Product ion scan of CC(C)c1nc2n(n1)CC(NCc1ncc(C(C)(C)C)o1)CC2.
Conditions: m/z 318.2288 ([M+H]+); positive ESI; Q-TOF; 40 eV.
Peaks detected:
strong (>30%): 96.081 [C6H10N+] 164.119 [C9H14N3+]
medium (5-30%): 68.050 [C4H6N+] 79.055 81.058 [C5H7N+] 94.066 [C6H8N+] 126.092 [C7H12NO+] 138.092 [C8H12NO+] 193.145 [C10H17N4+]
weak (<5%): 77.039 80.050 [C5H6N+] 84.045 [C4H6NO+] 98.097 [C6H12N+] 122.072 [C6H8N3+] 138.104 [C7H12N3+] 149.096 162.103 [C9H12N3+] 166.133 [C9H16N3+] 318.228 [C17H28N5O+]
